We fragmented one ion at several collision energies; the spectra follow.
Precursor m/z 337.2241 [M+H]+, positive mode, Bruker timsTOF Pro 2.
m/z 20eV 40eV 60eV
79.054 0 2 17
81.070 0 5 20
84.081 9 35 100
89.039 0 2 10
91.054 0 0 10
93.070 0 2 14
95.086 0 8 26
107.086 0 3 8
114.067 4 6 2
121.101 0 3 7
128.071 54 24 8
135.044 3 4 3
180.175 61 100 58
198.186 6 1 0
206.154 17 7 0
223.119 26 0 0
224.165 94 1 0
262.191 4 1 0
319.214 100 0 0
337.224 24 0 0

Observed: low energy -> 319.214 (C17H27N4O2+) base peak; high energy -> 84.081 (C5H10N+) base peak.
FORMULA: C17H28N4O3
SMILES: Cc1nonc1CNC(=O)N1CCCCC1C1CC(C)CCC1O
